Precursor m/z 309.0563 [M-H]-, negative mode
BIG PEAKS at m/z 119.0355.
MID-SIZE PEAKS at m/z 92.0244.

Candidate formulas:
C14H10N6OS (-0.3 ppm), C13H11F5O3 (+2.4 ppm), C18H14O3S (-9.0 ppm); 79 CHNOPSFCl formulas within 10 ppm
What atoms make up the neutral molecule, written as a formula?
C14H10N6OS
PRECURSOR_FORMULA:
C14H9N6OS-
Exercise: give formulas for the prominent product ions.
119.0355 C5H3N4-
Rings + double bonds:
13
Q: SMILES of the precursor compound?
O=c1[nH]c(CSc2nc3ncccn3n2)nc2ccccc12
Instrument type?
Bruker timsTOF Pro 2
Which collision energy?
60 eV
Collision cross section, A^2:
243.1
